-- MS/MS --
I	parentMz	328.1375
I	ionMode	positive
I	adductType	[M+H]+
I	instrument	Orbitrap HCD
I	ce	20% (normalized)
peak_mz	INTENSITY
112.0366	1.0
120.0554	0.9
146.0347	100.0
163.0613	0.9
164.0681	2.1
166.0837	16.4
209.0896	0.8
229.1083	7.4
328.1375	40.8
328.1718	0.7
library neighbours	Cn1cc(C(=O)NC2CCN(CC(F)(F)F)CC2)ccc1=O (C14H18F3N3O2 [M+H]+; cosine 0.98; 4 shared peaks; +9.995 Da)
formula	C14H16F3N5O
fragments	229.1083 C12H13N4O+; 166.0837 C7H11F3N+; 146.0347 C7H4N3O+
smiles	FC(F)(F)CN1CCC(NC(=O)c2cnn3ccncc23)CC1
